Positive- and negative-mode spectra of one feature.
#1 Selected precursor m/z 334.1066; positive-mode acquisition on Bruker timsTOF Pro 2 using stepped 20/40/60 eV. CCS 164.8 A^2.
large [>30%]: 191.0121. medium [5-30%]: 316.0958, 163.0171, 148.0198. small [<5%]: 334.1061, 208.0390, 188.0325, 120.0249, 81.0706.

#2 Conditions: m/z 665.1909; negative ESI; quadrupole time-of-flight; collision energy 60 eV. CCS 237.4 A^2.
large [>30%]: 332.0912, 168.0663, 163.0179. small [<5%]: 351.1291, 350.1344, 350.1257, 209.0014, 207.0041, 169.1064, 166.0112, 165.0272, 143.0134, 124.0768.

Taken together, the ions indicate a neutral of 333.0993 from 334.1066 as [M+H]+; 333.0991 from 665.1909 as [2M-H]-.
Question: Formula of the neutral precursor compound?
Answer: C15H15F4NO3
Question: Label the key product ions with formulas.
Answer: from the [2M-H]- precursor, 332.0912 C15H14F4NO3-; 168.0663 C8H10NO3-; 163.0179 C7H3F4-; 124.0768 C7H10NO-
Question: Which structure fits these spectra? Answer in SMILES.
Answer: O=C(NC1CCC(C(=O)O)CC1)c1ccc(F)cc1C(F)(F)F
